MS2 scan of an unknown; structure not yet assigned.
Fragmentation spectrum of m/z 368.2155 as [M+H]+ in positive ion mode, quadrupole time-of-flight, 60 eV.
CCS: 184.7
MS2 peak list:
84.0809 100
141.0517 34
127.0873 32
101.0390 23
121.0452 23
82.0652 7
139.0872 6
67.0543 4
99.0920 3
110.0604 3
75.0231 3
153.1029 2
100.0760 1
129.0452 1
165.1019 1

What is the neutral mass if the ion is [M+H]+? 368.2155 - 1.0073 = 367.2082 Da.
formula_candidates=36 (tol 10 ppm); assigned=C19H27F2N3O2; error=+3.0 ppm; rdbe=7
Explaining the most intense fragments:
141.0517 C8H7F2+, loss of C11H21N3O2
127.0873 C6H11N2O+, loss of C13H17F2NO
121.0452 C8H6F+, loss of C11H22FN3O2
101.0390 C8H5+, loss of C11H23F2N3O2
84.0809 C5H10N+, loss of C14H18F2N2O2; tetrahydropyridinium (piperidine type)
Suggested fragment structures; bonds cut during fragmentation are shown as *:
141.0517 *C(C)c1ccc(F)cc1F
84.0809 *C1CCCN(*)C1
The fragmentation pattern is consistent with CC(NC(=O)N1CCCC(NC2CCOCC2)C1)c1ccc(F)cc1F, formula C19H27F2N3O2.
